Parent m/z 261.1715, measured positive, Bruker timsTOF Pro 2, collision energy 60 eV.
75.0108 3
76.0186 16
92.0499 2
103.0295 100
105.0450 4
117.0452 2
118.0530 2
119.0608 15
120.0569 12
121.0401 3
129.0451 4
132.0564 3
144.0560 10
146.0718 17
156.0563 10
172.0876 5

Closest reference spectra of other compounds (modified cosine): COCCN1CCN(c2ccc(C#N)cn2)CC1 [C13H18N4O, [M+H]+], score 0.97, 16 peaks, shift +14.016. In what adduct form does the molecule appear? [M+H]+. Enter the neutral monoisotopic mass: 260.1637. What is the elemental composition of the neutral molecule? C14H20N4O. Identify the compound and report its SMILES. CCC(CO)N1CCN(c2ccc(C#N)cn2)CC1.
